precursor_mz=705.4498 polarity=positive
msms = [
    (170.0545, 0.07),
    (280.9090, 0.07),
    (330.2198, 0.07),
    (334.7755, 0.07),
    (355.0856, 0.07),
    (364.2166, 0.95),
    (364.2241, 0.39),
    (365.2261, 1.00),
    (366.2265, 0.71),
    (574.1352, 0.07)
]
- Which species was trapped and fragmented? [2M+Na]+
- Monoisotopic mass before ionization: 341.2315
- Neutral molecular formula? C17H31N3O4
- Canonical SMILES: COC(=O)C(CNC(=O)C1CCCN(C(=O)N(C)C)C1)CC(C)C
- Which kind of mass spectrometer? Bruker timsTOF Pro 2
- Collision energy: 40 eV
- CCS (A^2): 260.3
